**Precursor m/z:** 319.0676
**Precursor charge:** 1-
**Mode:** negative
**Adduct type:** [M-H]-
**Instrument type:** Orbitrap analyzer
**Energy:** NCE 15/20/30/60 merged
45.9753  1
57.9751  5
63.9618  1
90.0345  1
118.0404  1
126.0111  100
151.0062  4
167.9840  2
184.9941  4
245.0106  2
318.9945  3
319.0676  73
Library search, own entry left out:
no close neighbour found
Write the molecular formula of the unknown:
C16H17ClN2OS
Major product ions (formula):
184.9941 C7H6ClN2S-, 126.0111 C6H5ClN-, 57.9751 CNS-
Groups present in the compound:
methoxy; aniline nitrogen; benzene ring; aryl chloride
Connectivity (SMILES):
COc1ccc(CCNC(=S)Nc2cccc(Cl)c2)cc1
